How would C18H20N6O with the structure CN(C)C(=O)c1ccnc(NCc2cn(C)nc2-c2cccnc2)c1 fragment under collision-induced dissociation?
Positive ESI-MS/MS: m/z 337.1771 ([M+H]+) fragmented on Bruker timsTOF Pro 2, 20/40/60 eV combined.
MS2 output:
78.0339 22
104.0502 26
105.0458 77
116.0504 29
117.0581 91
131.0613 172
133.0405 21
142.0533 44
143.0615 136
145.0769 75
149.0718 27
155.0610 38
157.0646 72
160.0879 999
171.0798 21
172.0877 394
178.0984 335
337.1777 277
CCS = 176.2
